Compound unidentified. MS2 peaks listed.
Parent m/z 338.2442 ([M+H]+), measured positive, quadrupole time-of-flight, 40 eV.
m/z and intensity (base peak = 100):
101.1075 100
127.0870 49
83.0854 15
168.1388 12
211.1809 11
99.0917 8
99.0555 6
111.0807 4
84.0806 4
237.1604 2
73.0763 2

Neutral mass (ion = [M+H]+): 338.2442 - 1.0073 = 337.2369 Da.
Of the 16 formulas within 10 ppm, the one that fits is C18H31N3O3 (+1.1 ppm, RDBE 5).
My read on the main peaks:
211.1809 C12H23N2O+, loss of C6H9NO2
168.1388 C10H18NO+, loss of C8H14N2O2
127.0870 C6H11N2O+, loss of C12H21NO2
111.0807 C7H11O+, loss of C11H21N3O2
101.1075 C5H13N2+, loss of C13H19NO3
99.0917 C5H11N2+, loss of C13H21NO3
99.0555 C4H7N2O+, loss of C14H25NO2
84.0806 C5H10N+, loss of C13H22N2O3
83.0854 C6H11+, loss of C12H21N3O3
Suggested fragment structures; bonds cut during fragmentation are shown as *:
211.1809 *N1CCCN(C(=O)CC2CCCC2)CC1
111.0807 *C(=O)CC1CCCC1
101.1075 *N1CCCN(*)CC1
99.0917 *N1CCCN(*)CC1
Name: 4-(2-cyclopentylacetyl)-N-[(oxolan-2-yl)methyl]-1,4-diazepane-1-carboxamide; Formula: C18H31N3O3; SMILES: O=C(CC1CCCC1)N1CCCN(C(=O)NCC2CCCO2)CC1
